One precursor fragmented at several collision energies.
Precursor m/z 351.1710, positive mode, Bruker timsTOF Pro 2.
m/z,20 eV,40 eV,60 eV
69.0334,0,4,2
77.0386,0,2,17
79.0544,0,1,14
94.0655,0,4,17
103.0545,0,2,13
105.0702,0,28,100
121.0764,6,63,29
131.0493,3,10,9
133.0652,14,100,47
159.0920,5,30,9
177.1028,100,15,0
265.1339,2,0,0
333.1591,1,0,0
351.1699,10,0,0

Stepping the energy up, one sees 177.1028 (C10H13N2O+) lose its lead to 105.0702 (C8H9+).
1. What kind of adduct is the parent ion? [M+H]+
2. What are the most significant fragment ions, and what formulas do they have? 177.1028 C10H13N2O+, 159.0920 C10H11N2+, 133.0652 C9H9O+, 131.0493 C9H7O+, 121.0764 C7H9N2+, 105.0702 C8H9+, 103.0545 C8H7+, 94.0655 C6H8N+
3. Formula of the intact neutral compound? C21H22N2O3
4. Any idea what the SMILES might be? CC1CN(C(=O)CC2CCOc3ccccc32)c2ccccc2NC1=O
